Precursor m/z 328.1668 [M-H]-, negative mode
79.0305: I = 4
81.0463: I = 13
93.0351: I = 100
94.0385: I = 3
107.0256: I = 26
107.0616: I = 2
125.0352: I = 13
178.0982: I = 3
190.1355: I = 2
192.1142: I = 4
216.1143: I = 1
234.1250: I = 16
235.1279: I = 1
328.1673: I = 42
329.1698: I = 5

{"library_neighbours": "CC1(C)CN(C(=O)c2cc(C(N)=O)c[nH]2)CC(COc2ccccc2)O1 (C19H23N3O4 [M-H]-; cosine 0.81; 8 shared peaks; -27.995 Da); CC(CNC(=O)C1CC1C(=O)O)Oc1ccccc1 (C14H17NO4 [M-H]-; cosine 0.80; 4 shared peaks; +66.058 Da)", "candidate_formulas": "C18H23N3O3 (+0.4 ppm), C13H24ClN7O (+3.0 ppm), C10H28ClN7OS (-7.2 ppm); 36 CHNOPSFCl formulas within 10 ppm", "formula": "C18H23N3O3", "fragments": "234.1250 C12H16N3O2-; 107.0256 C5H3N2O-; 93.0351 C6H5O-; 81.0463 C4H5N2-; 79.0305 C4H3N2-", "smiles": "CC1(C)CN(C(=O)Cc2ccn[nH]2)CC(COc2ccccc2)O1", "instrument": "Bruker timsTOF Pro 2", "collision_energy": "stepped 20/40/60 eV", "ccs": "177.5"}
